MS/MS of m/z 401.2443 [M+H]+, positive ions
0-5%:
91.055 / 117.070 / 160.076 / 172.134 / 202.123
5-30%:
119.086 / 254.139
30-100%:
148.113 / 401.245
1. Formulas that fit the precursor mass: C18H35F3N2O2S (-0.3 ppm), C16H29F5N6 (-0.9 ppm), C23H32N2O4 (+2.0 ppm), C21H34F2N2OS (+2.6 ppm), C16H29FN8O3 (+5.9 ppm); 61 CHNOPSFCl formulas within 10 ppm
2. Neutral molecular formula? C23H32N2O4
3. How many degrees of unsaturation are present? 9
4. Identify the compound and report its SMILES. Cc1cc(C)c(N2CC(C(=O)N3CCOCC4(CCOCC4)C3)CC2=O)c(C)c1
5. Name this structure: 4-{3,8-dioxa-11-azaspiro[5.6]dodecane-11-carbonyl}-1-(2,4,6-trimethylphenyl)pyrrolidin-2-one
6. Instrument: Bruker timsTOF Pro 2
7. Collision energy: stepped 20/40/60 eV
8. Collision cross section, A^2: 200.6
